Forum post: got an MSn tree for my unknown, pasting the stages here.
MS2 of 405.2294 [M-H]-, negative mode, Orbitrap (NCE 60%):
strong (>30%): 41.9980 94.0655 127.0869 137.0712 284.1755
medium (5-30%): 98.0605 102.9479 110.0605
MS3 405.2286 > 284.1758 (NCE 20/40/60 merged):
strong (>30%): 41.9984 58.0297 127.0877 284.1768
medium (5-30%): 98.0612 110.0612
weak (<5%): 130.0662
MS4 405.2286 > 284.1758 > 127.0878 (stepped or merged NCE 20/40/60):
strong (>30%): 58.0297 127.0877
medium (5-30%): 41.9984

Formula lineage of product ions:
C24H29N4O2- -(C7H7NO)-> C17H22N3O- -(C11H11N)-> C6H11N2O-
1. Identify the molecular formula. C24H30N4O2
2. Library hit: 1-(3,5-DIMETHYL-1H-PYRROLE-2-CARBONYL)-N-[2-(5-METHYL-1H-INDOL-3-YL)ETHYL]PIPERIDINE-3-CARBOXAMIDE
3. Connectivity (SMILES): Cc1ccc2[nH]cc(CCNC(=O)C3CCCN(C(=O)c4[nH]c(C)cc4C)C3)c2c1
